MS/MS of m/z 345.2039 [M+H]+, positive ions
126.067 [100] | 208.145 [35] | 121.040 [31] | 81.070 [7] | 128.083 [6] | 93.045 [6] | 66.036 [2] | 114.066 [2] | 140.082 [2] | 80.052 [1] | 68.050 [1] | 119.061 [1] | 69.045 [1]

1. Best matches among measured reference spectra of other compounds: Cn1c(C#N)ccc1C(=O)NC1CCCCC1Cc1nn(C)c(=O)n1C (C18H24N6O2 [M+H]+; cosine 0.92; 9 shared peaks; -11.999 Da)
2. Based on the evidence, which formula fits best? C17H24N6O2
3. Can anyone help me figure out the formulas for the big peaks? 208.145 C11H18N3O+; 126.067 C5H8N3O+; 121.040 C6H5N2O+
4. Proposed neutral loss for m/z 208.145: C6H7N3O
5. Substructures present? amide; pyrimidine
6. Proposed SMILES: c1(C(=O)NC2CCCCC2Cc2nn(C)c(=O)n2C)cncnc1C
7. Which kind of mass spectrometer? Bruker timsTOF Pro 2
8. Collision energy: 40 eV
9. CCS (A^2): 262.2
